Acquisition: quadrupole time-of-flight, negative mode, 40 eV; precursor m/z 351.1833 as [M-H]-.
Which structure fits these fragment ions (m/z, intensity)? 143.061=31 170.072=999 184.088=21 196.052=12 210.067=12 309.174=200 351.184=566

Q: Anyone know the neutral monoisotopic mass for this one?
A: 352.1899
Q: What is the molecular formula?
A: C20H24N4O2
Q: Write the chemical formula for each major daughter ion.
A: 309.174 C18H21N4O-; 170.072 C10H8N3-
Q: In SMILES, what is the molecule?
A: CC(=O)N1CCC(CCC(=O)Nc2cnc(-c3ccccc3)nc2)CC1
